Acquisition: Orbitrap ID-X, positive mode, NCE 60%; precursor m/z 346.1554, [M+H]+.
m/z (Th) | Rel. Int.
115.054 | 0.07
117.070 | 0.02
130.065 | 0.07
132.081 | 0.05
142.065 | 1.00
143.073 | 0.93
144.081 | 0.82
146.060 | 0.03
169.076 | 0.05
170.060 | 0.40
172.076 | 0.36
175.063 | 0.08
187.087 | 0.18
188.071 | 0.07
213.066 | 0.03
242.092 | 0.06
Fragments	144.081 C10H10N+; 143.073 C10H9N+; 142.065 C10H8N+
Formula	C21H19N3O2
Smiles	Cc1ccnc2ccc(C(=O)N3Cc4ccccc4CC3C(N)=O)cc12
